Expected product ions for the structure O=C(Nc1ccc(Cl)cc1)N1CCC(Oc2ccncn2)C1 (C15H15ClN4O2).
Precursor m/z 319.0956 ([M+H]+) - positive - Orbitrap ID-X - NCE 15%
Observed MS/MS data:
{"ions": {"70.0648": [48, "C4H8N+"], "96.0440": [3, "C5H6NO+"], "97.0393": [8, "C4H5N2O+"], "192.0765": [73, "C9H10N3O2+"], "223.0633": [100, "C11H12ClN2O+"], "319.0958": [10, "C15H16ClN4O2+"]}}
